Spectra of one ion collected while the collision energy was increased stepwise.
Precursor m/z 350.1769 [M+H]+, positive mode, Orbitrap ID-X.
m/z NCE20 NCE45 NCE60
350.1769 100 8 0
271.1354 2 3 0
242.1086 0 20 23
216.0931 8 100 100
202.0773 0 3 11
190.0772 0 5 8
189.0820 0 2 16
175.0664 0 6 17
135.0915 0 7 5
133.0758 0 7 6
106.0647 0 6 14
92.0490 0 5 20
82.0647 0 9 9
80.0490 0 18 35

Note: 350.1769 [C20H21FN5+] is the top peak at low CE, replaced by 216.0931 [C12H11FN3+] once the energy is high.
FRAGMENTS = 242.1086 C14H13FN3+, 216.0931 C12H11FN3+, 202.0773 C11H9FN3+, 175.0664 C10H8FN2+, 106.0647 C7H8N+, 92.0490 C6H6N+, 80.0490 C5H6N+
FORMULA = C20H20FN5
SMILES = Fc1c(-c2ccccc2)ncnc1N1CCN(Cc2ccncc2)CC1
